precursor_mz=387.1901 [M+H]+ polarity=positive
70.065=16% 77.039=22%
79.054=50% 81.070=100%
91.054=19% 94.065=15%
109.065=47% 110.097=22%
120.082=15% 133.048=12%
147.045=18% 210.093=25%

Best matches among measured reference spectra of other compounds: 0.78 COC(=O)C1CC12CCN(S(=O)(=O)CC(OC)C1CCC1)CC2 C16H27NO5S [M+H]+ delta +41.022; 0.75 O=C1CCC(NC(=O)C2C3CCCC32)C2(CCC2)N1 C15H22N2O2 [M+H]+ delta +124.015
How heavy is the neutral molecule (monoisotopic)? 386.1817
Suggest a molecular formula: C19H25F3N2O3
Loss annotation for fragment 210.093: C8H13F2NO
Key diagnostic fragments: 77.039 = phenyl
Total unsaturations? 7
Candidate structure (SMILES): N(C)(CC(O)COc1ccccc1C(F)(F)F)C(=O)C1CC12CCNCC2
Instrument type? Bruker timsTOF Pro 2
Collision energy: 60 eV
CCS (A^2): 188.7
